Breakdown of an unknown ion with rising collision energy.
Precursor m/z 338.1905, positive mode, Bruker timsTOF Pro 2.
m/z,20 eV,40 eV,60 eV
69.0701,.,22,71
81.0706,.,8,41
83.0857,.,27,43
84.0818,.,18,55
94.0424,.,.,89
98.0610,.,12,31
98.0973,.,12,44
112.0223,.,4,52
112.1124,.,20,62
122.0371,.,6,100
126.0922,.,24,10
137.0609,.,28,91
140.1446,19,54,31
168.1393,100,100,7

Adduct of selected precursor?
[M+H]+
Annotate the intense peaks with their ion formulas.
168.1393 C10H18NO+; 140.1446 C9H18N+; 126.0922 C7H12NO+; 112.1124 C7H14N+; 112.0223 C5H6NS+; 98.0973 C6H12N+; 98.0610 C5H8NO+; 84.0818 C5H10N+
From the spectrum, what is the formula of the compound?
C17H27N3O2S
SMILES:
CCCC1CCCN(C(=O)CC(NC(N)=O)c2cccs2)CC1
